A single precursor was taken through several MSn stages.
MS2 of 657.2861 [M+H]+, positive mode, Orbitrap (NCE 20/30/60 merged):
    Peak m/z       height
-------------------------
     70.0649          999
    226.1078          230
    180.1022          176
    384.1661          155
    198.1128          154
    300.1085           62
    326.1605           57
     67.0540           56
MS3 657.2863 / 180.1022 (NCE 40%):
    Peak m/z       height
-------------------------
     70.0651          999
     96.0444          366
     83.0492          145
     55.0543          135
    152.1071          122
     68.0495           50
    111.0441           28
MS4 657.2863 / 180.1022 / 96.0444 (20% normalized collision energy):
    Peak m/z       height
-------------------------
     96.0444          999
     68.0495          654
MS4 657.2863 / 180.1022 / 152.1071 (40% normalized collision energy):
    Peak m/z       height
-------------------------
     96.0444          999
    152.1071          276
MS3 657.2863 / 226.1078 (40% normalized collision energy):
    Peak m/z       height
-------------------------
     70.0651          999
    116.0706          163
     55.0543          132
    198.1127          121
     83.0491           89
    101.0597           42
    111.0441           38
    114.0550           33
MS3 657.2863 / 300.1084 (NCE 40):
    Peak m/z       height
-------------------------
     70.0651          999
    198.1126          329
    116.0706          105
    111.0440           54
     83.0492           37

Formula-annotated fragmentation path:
C30H45N2O14+, minus C20H31NO12 gives C10H14NO2+, minus C5H8O gives C5H6NO+
C30H45N2O14+, minus C20H31NO12 gives C10H14NO2+, minus CO gives C9H14NO+
C30H45N2O14+, minus C19H29NO10 gives C11H16NO4+
C30H45N2O14+, minus C17H27NO7 gives C13H18NO7+
FORMULA	C30H44N2O14
SMILES	O=C(OCOC(=O)C1CCCN1C(=O)CCCCC(=O)N1CCCC1C(=O)OCOC(=O)OC1CCOCC1)OC1CCOCC1
NAME	amyloid P-IN-1
